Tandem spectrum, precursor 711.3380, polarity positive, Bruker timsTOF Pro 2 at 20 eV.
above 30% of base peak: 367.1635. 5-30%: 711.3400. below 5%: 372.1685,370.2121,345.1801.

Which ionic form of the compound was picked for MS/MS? [2M+Na]+
Formula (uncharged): C19H24N2O4
